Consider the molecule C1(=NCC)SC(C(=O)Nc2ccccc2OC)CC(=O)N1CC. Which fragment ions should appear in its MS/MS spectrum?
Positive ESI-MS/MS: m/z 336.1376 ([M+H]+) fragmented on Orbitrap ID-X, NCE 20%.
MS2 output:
(46.0651,30) = C2H8N+
(126.0549,57) = C6H8NO2+
(133.0793,351) = C5H13N2S+
(172.0967,229)
(185.0380,74) = C7H9N2O2S+
(185.0744,205) = C8H13N2OS+
(204.0656,101) = C11H10NO3+
(213.0695,527) = C9H13N2O2S+
(290.0956,74) = C14H16N3O2S+
(336.1376,1000) = C16H22N3O3S+
